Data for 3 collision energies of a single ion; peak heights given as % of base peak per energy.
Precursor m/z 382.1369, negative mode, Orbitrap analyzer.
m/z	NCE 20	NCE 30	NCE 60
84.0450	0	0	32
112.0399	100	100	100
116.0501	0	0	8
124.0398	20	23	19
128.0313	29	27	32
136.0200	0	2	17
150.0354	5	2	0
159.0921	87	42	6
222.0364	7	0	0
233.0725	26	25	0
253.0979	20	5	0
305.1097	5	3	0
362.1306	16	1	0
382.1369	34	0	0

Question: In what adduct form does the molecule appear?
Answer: [M-H]-
Question: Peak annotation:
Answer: 362.1306 C21H17FN3O2-; 253.0979 C15H13N2O2-; 159.0921 C10H11N2-; 136.0200 C7H3FNO-; 128.0313 C6H4F2N-; 124.0398 C6H6NO2-; 112.0399 C5H6NO2-; 84.0450 C4H6NO-
Question: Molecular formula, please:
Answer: C21H19F2N3O2
Question: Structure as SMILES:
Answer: CN(Cc1cc2ccccc2[nH]1)C(=O)C1CC(=O)N(c2c(F)cccc2F)C1
